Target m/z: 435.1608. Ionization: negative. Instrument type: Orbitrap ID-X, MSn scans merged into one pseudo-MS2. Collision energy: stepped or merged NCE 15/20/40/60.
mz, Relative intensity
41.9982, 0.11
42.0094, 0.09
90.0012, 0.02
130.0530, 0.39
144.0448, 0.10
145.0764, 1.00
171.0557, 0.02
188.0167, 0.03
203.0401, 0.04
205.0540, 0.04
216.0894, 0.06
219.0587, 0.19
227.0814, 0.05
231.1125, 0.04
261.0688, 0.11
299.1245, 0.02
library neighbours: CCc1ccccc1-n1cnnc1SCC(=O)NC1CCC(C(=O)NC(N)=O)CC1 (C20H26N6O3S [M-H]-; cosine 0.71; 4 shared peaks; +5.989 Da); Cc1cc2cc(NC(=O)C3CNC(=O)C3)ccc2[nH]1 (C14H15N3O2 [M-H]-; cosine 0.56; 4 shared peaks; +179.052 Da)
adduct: [M-H]-
formula: C22H24N6O2S
fragments: 219.0587 C11H11N2OS-, 145.0764 C9H9N2-, 41.9982 CNO-
smiles: CCc1ccccc1-n1nnnc1SCC(=O)NCCc1c[nH]c2cc(OC)ccc12
